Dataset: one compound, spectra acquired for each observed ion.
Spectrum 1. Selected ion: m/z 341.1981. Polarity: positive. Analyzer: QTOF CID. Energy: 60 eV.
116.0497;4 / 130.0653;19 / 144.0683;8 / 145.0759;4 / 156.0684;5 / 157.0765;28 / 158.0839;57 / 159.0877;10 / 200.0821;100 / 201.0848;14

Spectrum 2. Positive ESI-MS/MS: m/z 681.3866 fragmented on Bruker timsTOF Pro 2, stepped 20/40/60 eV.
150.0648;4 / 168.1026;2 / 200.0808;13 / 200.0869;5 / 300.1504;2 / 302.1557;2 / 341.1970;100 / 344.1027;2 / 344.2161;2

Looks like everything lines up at 340.1908 from 341.1981 as [M+H]+, 340.1897 from 681.3866 as [2M+H]+ neutral.
formula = C19H24N4O2
fragments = from the [2M+H]+ precursor, 341.1970 C19H25N4O2+, 200.0808 C11H10N3O+
smiles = O=C(NCc1cccc(-n2ccnc2)c1)N1CC2CCCC(C1)C2O
